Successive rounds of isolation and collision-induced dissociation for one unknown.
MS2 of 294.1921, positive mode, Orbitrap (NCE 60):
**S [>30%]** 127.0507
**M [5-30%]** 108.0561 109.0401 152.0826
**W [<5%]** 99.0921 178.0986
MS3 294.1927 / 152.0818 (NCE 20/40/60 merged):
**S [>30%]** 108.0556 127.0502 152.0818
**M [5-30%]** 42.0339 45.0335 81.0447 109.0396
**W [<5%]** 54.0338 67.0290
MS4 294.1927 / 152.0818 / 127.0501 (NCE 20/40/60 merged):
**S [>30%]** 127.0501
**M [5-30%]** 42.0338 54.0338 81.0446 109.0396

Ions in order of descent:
C14H24N5O2+, minus C7H14N2O gives C7H10N3O+
{"adduct": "[M+H]+", "formula": "C14H23N5O2", "smiles": "CC(C)NC(=O)CN1CCN(C(=O)c2cn(C)cn2)CC1"}
